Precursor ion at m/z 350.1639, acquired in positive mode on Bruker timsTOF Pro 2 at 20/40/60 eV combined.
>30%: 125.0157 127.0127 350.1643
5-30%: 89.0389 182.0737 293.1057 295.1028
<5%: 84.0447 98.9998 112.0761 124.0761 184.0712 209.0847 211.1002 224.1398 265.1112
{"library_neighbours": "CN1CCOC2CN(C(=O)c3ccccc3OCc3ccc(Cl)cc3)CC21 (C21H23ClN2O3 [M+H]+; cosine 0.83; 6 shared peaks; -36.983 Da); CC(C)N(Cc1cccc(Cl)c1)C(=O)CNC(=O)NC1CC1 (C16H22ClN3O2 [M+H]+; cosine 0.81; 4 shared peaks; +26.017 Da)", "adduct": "[M+H]+", "formula": "C18H24ClN3O2", "fragments": "293.1057 C15H18ClN2O2+; 265.1112 C14H18ClN2O+; 182.0737 C10H13ClN+; 125.0157 C7H6Cl+; 89.0389 C7H5+", "diagnostic_ions": "125.0157 = chlorobenzyl", "smiles": "c1(CN2CCN(C(=O)C3CC(=O)N(CC)C3)CC2)ccccc1Cl", "name": "4-{4-[(2-chlorophenyl)methyl]piperazine-1-carbonyl}-1-ethylpyrrolidin-2-one"}
